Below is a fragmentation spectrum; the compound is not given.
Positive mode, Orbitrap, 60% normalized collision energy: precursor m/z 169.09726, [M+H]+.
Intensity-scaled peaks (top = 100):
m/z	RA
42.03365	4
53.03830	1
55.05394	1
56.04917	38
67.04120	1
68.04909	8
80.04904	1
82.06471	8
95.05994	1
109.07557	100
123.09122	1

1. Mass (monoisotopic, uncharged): 168.0899
2. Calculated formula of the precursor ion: C8H13N2O2+
3. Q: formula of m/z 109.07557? C6H9N2+
4. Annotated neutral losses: C2H4O2 (acetic acid) to 109.07557
5. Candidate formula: C8H12N2O2
6. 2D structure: c1(CCC(=O)O)cnn(C)c1C
